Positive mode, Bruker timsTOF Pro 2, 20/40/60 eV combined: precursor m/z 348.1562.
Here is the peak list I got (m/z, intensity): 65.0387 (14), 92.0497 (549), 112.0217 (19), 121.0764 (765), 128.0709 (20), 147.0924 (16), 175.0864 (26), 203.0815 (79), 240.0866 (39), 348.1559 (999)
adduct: [M+H]+
formula: C17H21N3O5
smiles: O=C(O)CC1CN(C(=O)C2CC(=O)N(Cc3ccccn3)C2)CCO1
